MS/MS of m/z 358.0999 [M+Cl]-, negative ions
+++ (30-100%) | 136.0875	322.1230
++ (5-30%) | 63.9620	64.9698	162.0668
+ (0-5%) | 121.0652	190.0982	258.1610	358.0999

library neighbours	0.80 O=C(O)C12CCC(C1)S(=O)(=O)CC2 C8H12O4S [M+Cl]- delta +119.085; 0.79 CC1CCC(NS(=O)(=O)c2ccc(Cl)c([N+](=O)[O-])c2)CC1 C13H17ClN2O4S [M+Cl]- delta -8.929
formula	C15H21N3O3S
smiles	Cc1c(NC(=O)C2CC23CCS(=O)(=O)CC3)n[nH]c1C1CC1
instrument	Orbitrap ID-X
collision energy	NCE 15/20/60 merged
